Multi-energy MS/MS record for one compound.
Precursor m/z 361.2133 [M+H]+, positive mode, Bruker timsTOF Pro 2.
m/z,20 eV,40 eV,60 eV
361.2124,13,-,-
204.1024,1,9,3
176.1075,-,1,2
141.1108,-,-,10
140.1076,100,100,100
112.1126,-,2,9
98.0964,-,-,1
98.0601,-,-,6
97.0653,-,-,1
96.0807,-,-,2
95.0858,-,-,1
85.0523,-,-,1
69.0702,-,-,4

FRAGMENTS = 140.1076 C8H14NO+
FORMULA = C20H28N2O4
SMILES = N1(CCOC(=O)c2cccc(NC(=O)C(C)(C)C)c2)CCCCCC1=O
NAME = 2-(2-oxoazepan-1-yl)ethyl 3-(2,2-dimethylpropanamido)benzoate
